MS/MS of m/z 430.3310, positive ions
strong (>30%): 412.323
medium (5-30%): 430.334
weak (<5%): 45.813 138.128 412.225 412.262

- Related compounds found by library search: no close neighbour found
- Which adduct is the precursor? [M+H]+
- Formulas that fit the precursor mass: C22H44ClN5O (+0.7 ppm), C21H44N5O2P (+1.1 ppm), C27H43NO3 (-1.3 ppm), C22H43F4NO2 (+1.7 ppm), C24H44FNO4 (-4.0 ppm); 11 CHNOPSFCl formulas within 5 ppm
- Candidate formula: C27H43NO3
- Contained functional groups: ketone; alcohol; tertiary amine; piperidine
- Molecular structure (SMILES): CC1CCC2N(C1)CC1C3CC4C(CC(=O)C5CC(O)CCC54C)C3CCC1C2(C)O
- Proposed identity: Yubeinine
- Instrument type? Orbitrap ID-X
- CE: 45% (normalized)
